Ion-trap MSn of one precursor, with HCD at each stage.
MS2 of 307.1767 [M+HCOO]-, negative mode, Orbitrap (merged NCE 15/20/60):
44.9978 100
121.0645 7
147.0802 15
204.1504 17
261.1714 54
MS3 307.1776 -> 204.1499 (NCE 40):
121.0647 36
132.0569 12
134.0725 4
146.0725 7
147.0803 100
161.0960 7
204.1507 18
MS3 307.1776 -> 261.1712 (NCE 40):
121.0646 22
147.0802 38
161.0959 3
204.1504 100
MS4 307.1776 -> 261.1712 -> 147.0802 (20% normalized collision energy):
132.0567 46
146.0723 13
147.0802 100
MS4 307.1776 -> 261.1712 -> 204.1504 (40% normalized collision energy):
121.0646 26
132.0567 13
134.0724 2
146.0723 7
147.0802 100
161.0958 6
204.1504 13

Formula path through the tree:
C15H23N4O3- -(C3H5NO3)-> C12H18N3-
C15H23N4O3- -(CH2O2)-> C14H21N4O- -(C6H12NO)-> C8H9N3-
C15H23N4O3- -(CH2O2)-> C14H21N4O- -(C2H3NO)-> C12H18N3-
Elemental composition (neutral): C14H22N4O. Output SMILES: C(=O)(NC)Nc1cnc(N2CCCCC2C)c(C)c1.
